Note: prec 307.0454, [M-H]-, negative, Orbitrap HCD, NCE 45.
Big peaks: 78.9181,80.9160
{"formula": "C14H17BrN2O"}
